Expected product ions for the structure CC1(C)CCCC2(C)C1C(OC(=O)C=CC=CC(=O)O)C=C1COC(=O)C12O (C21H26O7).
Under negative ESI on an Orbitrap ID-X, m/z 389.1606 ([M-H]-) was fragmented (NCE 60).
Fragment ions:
+++, >30%: 97.029 247.133. ++, 5-30%: 44.998 59.014 175.040 176.047 203.143 219.138 231.102 235.133.
